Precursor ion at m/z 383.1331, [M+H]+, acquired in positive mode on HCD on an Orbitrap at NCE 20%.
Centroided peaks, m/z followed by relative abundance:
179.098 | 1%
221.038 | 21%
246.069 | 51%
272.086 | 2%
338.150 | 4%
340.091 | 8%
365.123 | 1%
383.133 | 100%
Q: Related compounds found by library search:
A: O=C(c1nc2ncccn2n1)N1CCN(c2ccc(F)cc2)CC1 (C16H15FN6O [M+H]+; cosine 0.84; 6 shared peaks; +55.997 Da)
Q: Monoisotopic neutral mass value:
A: 382.1264
Q: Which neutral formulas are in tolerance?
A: C16H24F2O6S (-0.9 ppm), C20H19FN4OS (-1.4 ppm), C21H25Cl2FO (-2.2 ppm), C11H19FN6O8 (+2.6 ppm), C14H24ClFN4O3S (+4.3 ppm); 66 CHNOPSFCl formulas within 5 ppm
Q: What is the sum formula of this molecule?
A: C20H19FN4OS
Q: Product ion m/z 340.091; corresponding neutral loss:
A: C2H5N
Q: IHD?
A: 13
Q: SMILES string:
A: O=C(c1csc(Nc2ccccc2)n1)N1CCN(c2ccccc2F)CC1
